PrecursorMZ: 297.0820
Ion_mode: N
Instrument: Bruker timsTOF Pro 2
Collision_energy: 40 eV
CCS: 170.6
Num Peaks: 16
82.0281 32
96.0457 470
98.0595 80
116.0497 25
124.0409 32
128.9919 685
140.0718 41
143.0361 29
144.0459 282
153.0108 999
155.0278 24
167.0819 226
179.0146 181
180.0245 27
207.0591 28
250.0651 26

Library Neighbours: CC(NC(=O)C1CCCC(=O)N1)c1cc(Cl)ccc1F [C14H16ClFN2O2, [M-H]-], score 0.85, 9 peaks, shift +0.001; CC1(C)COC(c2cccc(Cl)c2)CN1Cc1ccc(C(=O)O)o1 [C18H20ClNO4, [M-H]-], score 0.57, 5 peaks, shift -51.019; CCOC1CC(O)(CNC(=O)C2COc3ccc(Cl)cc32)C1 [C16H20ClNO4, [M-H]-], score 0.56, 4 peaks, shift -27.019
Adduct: [M-H]-
Neutral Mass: 298.0884
Formula: C14H16ClFN2O2
Smiles: c1(C(C)NC(=O)C2CCCC(=O)N2)cccc(Cl)c1F
